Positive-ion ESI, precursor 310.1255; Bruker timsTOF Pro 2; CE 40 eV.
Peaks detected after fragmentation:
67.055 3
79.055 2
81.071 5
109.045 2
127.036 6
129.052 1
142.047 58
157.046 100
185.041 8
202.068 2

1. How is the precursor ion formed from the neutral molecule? [M+H]+
2. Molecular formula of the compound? C16H17F2NO3
3. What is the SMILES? COC(=O)C(NC(=O)CC1C=CCC1)c1cc(F)ccc1F
